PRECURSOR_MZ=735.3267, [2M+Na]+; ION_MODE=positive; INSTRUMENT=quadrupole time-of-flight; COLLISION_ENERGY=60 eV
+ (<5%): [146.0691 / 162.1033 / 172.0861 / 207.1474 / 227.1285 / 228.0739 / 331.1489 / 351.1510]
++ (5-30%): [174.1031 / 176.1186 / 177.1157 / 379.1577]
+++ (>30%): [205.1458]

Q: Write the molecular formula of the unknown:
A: C14H19F3N8
Q: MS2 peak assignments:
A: 379.1577 C14H19F3N8Na+, 205.1458 C11H17N4+, 176.1186 C10H14N3+
Q: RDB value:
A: 8
Q: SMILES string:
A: CN(C)c1ccc(C2CCCN2Cc2nnnn2CC(F)(F)F)nn1
Q: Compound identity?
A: N,N-dimethyl-6-(1-{[1-(2,2,2-trifluoroethyl)-1H-1,2,3,4-tetrazol-5-yl]methyl}pyrrolidin-2-yl)pyridazin-3-amine
